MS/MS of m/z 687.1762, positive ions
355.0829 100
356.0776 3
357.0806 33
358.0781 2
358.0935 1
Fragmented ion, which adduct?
[2M+Na]+
Computed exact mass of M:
332.0928
Deduce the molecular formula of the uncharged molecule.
C17H17ClN2O3
Which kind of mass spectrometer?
Bruker timsTOF Pro 2
Collision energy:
40 eV
Collision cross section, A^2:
243.4
